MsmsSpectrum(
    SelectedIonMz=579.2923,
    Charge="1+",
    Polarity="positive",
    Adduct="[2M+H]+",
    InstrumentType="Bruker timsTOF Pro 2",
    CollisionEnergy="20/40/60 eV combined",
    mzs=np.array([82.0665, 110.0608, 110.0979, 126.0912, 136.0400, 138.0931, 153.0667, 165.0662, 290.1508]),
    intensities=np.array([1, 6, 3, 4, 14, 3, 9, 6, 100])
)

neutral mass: 289.1426
formula: C15H19N3O3
fragments: 290.1508 C15H20N3O3+; 165.0662 C8H9N2O2+; 153.0667 C7H9N2O2+; 138.0931 C8H12NO+; 136.0400 C7H6NO2+; 126.0912 C7H12NO+; 110.0608 C6H8NO+
groups: amide, pyridine
smiles: CCc1noc(CC)c1CNC(=O)c1ccc(O)nc1C
